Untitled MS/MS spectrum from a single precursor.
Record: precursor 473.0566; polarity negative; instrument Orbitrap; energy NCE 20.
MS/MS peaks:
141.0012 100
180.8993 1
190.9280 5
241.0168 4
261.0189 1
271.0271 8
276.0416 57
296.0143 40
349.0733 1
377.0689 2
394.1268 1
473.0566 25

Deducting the [M-H]- adduct from the precursor gives 473.0566 + 1.0073 = 474.0639 Da.
Elemental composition C22H19ClN2O6S (-2.9 ppm, RDBE 14), picked from 247 formulas within 5 ppm.
Diagnostic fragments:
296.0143 C13H11ClNO3S-, loss of C9H7NO3
271.0271 C14H8ClN2O2-, loss of C8H10O4S
141.0012 C6H5O2S-, loss of C16H13ClN2O4
Fragment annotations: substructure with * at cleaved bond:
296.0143 *N(c1cc(Cl)ccc1OC)S(=O)(=O)c1ccccc1
141.0012 *S(=O)(=O)c1ccccc1
Result: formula C22H19ClN2O6S, SMILES COc1ccc(Cl)cc1N(CC(=O)Nc1ccc2c(c1)OCO2)S(=O)(=O)c1ccccc1
